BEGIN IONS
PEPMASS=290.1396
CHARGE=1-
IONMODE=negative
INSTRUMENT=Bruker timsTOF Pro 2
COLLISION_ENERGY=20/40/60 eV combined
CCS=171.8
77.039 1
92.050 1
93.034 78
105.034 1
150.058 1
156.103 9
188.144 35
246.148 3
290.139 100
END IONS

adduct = [M-H]-
formula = C16H21NO4
smiles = O=C(O)CC1CCCN(C(=O)COc2ccccc2)CC1
